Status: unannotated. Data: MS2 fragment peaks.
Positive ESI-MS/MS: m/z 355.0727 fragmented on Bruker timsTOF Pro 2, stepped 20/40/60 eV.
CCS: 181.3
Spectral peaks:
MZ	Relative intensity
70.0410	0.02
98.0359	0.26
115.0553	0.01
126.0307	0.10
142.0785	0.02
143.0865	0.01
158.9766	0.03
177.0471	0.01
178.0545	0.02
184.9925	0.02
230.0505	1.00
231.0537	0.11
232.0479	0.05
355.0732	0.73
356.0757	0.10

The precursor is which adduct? [M+H]+
Top-ranked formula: C15H16Cl2N4O2
Proposed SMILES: O=c1[nH]ncn1CC(=O)N1CCC(c2c(Cl)cccc2Cl)CC1
Identify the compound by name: 4-{2-[4-(2,6-dichlorophenyl)piperidin-1-yl]-2-oxoethyl}-4,5-dihydro-1H-1,2,4-triazol-5-one
